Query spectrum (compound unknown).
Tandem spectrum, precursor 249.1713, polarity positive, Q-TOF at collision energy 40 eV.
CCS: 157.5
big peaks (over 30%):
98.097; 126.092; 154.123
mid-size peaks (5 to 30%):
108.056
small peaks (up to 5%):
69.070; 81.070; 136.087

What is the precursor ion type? [M+H]+. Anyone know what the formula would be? C13H20N4O. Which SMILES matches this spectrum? O=C1CCCCCN1CCCNc1cnccn1.
